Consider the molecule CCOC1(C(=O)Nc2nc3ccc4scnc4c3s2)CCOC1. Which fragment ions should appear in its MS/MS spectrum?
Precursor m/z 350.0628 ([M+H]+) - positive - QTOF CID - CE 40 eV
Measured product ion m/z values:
233.979 [1.00], 206.968 [0.12], 208.000 [0.08], 205.984 [0.04]
87.044 [0.04], 235.976 [0.03], 258.015 [0.02]
CCS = 181.7
